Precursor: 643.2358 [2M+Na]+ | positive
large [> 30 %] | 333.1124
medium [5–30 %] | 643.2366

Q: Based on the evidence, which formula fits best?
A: C17H15FN4O
Q: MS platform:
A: Bruker timsTOF Pro 2
Q: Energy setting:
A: 20 eV
Q: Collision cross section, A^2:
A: 252.6
